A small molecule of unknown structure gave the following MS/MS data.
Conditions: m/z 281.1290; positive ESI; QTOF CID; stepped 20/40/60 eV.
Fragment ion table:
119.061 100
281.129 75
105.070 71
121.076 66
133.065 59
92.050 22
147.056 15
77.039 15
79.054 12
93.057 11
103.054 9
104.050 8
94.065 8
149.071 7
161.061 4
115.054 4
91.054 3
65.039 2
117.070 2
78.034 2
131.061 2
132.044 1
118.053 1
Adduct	[M+H]+
Neutral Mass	280.1212
Precursor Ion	C17H17N2O2+
Fragments	121.076 C7H9N2+, 119.061 C7H7N2+, 105.070 C8H9+
Diagnostic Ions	77.039 = phenyl
Formula	C17H16N2O2
Rdbe	11
Groups	amide; benzene ring; pyridine
Smiles	c1ccc2c(c1C)CC(C(=O)N1Cc3cccnc3C1)O2
